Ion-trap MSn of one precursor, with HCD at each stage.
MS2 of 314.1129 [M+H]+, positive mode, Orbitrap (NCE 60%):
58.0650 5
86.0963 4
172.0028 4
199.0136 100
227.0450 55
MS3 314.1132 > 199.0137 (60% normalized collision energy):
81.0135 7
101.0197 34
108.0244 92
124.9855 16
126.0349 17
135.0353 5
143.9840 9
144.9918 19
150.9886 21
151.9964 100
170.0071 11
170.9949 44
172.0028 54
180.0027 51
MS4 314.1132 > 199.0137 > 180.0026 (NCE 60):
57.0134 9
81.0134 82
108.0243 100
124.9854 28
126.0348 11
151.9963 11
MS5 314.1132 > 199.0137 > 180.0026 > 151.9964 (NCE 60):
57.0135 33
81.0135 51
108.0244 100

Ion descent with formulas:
C14H18F2N3OS+ -(C6H13NO)-> C8H5F2N2S+
Q: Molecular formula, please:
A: C14H17F2N3OS
Q: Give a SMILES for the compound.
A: CC(=O)N(CCCN(C)C)c1nc2c(F)cc(F)cc2s1
